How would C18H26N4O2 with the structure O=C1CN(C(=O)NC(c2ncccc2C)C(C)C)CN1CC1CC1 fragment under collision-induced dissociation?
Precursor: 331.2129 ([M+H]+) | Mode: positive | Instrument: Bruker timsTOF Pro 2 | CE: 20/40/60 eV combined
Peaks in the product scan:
# s, 30-100%
191.1189 / 148.1128
# m, 5-30%
107.0735 / 106.0658 / 118.0658 / 331.2139 / 132.0815 / 133.0889
Ion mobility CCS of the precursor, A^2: 186.2
